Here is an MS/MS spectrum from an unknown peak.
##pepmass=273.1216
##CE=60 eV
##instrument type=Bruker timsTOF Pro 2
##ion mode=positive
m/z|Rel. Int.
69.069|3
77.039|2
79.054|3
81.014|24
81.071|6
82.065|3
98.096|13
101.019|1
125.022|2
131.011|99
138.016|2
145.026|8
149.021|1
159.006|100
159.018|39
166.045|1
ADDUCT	[M+H]+
FRAGMENTS	159.006 C7H2F3O+; 131.011 C6H2F3+; 98.096 C6H12N+; 82.065 C5H8N+; 81.071 C6H9+
FORMULA	C13H15F3N2O
RDBE	6
SMILES	CC1CCNCC1NC(=O)c1ccc(F)c(F)c1F
NAME	2,3,4-trifluoro-N-(4-methylpiperidin-3-yl)benzamide
